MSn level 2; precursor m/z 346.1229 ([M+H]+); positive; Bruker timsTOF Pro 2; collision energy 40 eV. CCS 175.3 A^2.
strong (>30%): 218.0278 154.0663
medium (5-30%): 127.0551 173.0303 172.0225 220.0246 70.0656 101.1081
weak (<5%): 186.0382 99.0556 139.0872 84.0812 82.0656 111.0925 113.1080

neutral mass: 345.1147
formula: C17H19N3O3S
fragments: 218.0278 C11H8NO2S+, 173.0303 C10H7NS+, 172.0225 C10H6NS+, 154.0663 C11H8N+, 127.0551 C10H7+
groups: amide, secondary amine, aniline nitrogen, sulfonamide, benzene ring, pyrrolidine
smiles: CNC1CCN(C(=O)CN2c3cccc4cccc(c34)S2(=O)=O)C1
